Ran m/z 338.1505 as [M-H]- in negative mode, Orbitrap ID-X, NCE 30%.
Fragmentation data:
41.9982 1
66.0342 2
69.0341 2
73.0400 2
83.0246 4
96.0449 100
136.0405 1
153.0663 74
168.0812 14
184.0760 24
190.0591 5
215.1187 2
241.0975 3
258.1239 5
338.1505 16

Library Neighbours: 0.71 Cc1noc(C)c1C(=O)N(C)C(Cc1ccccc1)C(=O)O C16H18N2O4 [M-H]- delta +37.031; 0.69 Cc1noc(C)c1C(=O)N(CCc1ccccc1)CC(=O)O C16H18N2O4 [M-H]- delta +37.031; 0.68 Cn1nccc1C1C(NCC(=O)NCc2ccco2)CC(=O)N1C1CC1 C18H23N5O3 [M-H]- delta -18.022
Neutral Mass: 339.1583
Candidate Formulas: C19H21N3O3 (-1.5 ppm), C10H23FN7O3P (-1.8 ppm), C12H21N9OS (-3.5 ppm), C12H26FN5OS2 (+4.4 ppm), C13H26ClN3O5 (+4.9 ppm); 24 CHNOPSFCl formulas within 5 ppm
Formula: C19H21N3O3
Fragments: 184.0760 C12H10NO-, 153.0663 C7H9N2O2-, 96.0449 C5H6NO-
Smiles: O=C(CCCc1c[nH]c2ccccc12)NCC(=O)NCc1ccco1
Name: N-({[(furan-2-yl)methyl]carbamoyl}methyl)-4-(1H-indol-3-yl)butanamide
